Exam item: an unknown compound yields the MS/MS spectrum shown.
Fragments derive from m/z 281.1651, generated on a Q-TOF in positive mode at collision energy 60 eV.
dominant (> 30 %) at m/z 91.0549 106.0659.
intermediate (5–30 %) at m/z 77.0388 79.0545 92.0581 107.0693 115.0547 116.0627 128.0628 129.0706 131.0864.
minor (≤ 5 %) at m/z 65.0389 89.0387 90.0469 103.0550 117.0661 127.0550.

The [M+H]+ assignment implies a neutral mass of 281.1651 - 1.0073 = 280.1578 Da.
Formula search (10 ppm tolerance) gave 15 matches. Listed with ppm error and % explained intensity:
C18H20N2O +0.9 ppm, 94%
C15H21FN2O2 -3.2 ppm, 94%
C16H25O2P -5.0 ppm, 70%
C11H17FN8 +6.4 ppm, 94%
The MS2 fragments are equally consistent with C18H20N2O and with C11H17FN8; C18H20N2O is the formula (+0.9 ppm, RDBE 10).
Reading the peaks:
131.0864 C10H11+, loss of C8H10N2O
129.0706 C10H9+, loss of C8H12N2O
116.0627 C9H8+, loss of C9H13N2O
115.0547 C9H7+, loss of C9H14N2O
106.0659 C7H8N+, loss of C11H13NO
91.0549 C7H7+, loss of C11H14N2O; benzyl/tropylium
77.0388 C6H5+, loss of C12H16N2O; phenyl
Here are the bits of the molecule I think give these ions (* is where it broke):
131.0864 *C1CCc2ccccc2C1
129.0706 *C1CCc2ccccc2C1
116.0627 *CCc1ccccc1C*
115.0547 *CCc1ccccc1C*
Formula C18H20N2O - structure NC(=O)c1ccc(CNC2CCc3ccccc3C2)cc1.
